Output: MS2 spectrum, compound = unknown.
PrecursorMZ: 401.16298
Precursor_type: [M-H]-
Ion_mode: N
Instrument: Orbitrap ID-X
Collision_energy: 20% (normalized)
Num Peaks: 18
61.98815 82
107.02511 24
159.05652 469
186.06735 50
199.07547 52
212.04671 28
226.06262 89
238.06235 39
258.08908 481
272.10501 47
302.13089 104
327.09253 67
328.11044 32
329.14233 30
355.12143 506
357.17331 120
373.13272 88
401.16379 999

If [M-H]- is correct, the neutral compound is 401.16298 + 1.0073 = 402.1703 Da.
For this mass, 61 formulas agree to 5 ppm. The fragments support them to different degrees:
C16H27F4N2O3P +1.8 ppm, 96%
C15H24ClFN8O2 +1.9 ppm, 96%
C14H24FN8O3P +2.4 ppm, 100%
C23H22N4O3 +2.7 ppm, 100%
Tie-break: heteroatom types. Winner C23H22N4O3 (+2.7 ppm, RDBE 15); runner-up C14H24FN8O3P needs more element kinds.
Fragment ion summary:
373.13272 C21H17N4O3-, loss of ethylene (C2H4)
357.17331 C22H21N4O-, loss of carbon dioxide (CO2)
355.12143 C21H15N4O2-, loss of ethanol (C2H6O)
272.10501 C14H14N3O3-, loss of C9H7N
258.08908 C13H12N3O3-, loss of C10H9N
226.06262 C12H8N3O2-, loss of C11H13NO
186.06735 C10H8N3O-, loss of C13H13NO2
Pretty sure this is CCOC(=O)c1nn(-c2ccccc2)c(=O)cc1NCCc1c[nH]c2ccccc12 - formula checks out as C23H22N4O3.
